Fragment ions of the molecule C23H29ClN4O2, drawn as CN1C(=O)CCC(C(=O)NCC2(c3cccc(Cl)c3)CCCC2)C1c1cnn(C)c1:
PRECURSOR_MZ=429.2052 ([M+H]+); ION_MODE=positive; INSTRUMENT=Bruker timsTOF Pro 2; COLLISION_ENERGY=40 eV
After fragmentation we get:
strong (>30%): 220.109 [C11H14N3O2+] 178.098 [C9H12N3O+] 192.114 [C10H14N3O+] 189.067 [C10H9N2O2+]
medium (5-30%): 121.077 [C7H9N2+] 147.056 [C8H7N2O+] 124.088 [C6H10N3+] 163.087 [C9H11N2O+]
CCS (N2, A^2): 201.9
